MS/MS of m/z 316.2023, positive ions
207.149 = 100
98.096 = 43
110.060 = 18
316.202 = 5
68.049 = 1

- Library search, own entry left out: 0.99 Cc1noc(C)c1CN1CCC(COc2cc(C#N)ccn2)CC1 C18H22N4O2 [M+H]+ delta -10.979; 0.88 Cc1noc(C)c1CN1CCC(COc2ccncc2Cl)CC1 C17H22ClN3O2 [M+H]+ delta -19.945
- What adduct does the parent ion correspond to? [M+H]+
- Candidate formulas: C9H27FN7O2P (+0.7 ppm), C18H25N3O2 (+1.1 ppm), C13H26ClN7 (+3.8 ppm), C17H30ClNO2 (-4.7 ppm); 12 CHNOPSFCl formulas within 5 ppm
- From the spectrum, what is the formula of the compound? C18H25N3O2
- Precursor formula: C18H26N3O2+
- Which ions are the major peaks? 207.149 C12H19N2O+, 110.060 C6H8NO+, 98.096 C6H12N+
- Assigned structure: Cc1cccnc1OCC1CCN(Cc2c(C)noc2C)CC1
- MS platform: Orbitrap ID-X
- Collision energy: NCE 20%
